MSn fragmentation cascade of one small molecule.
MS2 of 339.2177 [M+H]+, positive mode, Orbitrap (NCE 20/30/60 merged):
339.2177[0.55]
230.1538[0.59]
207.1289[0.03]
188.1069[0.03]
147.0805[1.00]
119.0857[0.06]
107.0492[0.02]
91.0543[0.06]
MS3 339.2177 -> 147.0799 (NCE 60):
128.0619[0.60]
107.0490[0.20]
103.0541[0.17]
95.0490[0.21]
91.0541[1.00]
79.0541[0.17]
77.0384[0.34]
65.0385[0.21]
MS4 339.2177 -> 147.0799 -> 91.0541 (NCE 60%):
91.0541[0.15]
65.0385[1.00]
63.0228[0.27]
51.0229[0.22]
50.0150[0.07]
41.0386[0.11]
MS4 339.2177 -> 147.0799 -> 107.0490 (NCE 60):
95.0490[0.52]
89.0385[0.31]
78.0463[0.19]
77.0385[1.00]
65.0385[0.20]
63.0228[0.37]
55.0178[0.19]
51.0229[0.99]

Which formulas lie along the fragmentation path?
C20H27N4O+ -(C10H16N4)-> C10H11O+ -(C3H4O)-> C7H7+
C20H27N4O+ -(C10H16N4)-> C10H11O+ -(C3H4)-> C7H7O+
1. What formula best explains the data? C20H26N4O
2. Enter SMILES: CN(c1ccncn1)C1CCN(CCc2ccc3c(c2)CCO3)CC1
